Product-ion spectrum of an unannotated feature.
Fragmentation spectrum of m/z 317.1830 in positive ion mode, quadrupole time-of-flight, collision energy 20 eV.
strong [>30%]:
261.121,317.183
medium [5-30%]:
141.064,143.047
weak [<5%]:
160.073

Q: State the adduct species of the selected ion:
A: [M+Na]+
Q: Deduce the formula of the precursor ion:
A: C16H26N2NaO3+
Q: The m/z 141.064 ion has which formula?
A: C4H10N2NaO2+
Q: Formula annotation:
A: C16H26N2O3
Q: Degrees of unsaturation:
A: 5
Q: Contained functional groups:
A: alcohol, urea, benzene ring
Q: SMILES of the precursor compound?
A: Cc1ccc(CNC(=O)NCCCO)c(OC(C)(C)C)c1
